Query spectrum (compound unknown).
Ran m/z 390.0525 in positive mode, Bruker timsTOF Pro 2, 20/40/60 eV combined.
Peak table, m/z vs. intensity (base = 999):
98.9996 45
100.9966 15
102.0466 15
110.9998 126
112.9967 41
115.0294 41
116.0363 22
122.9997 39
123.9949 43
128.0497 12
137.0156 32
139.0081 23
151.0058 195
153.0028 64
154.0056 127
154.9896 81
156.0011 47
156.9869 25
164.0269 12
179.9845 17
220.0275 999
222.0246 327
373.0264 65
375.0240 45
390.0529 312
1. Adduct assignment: [M+H]+
2. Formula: C17H13Cl2N5O2
3. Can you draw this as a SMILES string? Cc1nn(-c2cccc(Cl)c2)nc1C(=O)Nc1ccc(C(N)=O)c(Cl)c1
